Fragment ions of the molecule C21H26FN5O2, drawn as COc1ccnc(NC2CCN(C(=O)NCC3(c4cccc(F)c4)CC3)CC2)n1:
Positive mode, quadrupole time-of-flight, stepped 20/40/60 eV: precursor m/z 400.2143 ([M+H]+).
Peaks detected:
84.0814: 71 [C5H10N+], 109.0430: 82 [C7H6F+], 126.0672: 255, 149.0773: 38 [C10H10F+], 164.0828: 97, 209.1406: 71, 235.1199: 800 [C11H15N4O2+], 400.2147: 1000 [C21H27FN5O2+]
Collision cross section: 186.2
